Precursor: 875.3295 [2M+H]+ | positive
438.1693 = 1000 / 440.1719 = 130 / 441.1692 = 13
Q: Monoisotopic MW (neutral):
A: 437.1621
Q: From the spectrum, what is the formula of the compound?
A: C20H27N3O6S
Q: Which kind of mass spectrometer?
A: Bruker timsTOF Pro 2
Q: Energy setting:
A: 40 eV
Q: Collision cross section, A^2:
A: 274.6
